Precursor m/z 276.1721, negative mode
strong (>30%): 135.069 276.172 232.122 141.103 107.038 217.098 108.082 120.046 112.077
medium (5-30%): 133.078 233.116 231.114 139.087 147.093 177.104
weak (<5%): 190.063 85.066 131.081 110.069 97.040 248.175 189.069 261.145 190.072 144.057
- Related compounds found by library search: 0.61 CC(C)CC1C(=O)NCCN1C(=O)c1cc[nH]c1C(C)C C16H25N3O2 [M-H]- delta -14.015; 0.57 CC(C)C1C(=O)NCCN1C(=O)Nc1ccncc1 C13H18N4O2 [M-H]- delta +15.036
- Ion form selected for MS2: [M-H]-
- Molecular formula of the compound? C15H23N3O2
- Formula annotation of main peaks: 232.122 C13H16N2O2-; 141.103 C7H13N2O-; 135.069 C8H9NO-
- How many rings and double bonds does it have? 6
- Top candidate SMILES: CCCc1[nH]ccc1C(=O)N1CCNC(=O)C1C(C)C
- MS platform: Bruker timsTOF Pro 2
- CE: 40 eV
- Collision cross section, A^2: 168.0
